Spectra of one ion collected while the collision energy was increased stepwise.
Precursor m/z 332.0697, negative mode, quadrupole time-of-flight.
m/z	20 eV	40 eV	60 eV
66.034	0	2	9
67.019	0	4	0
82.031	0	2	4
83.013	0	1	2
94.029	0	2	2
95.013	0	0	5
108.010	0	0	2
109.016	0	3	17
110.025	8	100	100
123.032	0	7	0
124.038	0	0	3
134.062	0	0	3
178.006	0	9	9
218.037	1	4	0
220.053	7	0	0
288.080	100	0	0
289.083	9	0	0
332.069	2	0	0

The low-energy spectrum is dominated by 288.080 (C16H15ClNO2-), the high-energy spectrum by 110.025 (C5H4NO2-).
adduct: [M-H]-
fragments: 288.080 C16H15ClNO2-; 110.025 C5H4NO2-; 109.016 C5H3NO2-
formula: C17H16ClNO4
smiles: O=C(O)c1ccc(C(=O)N2CCCC2Cc2ccccc2Cl)o1
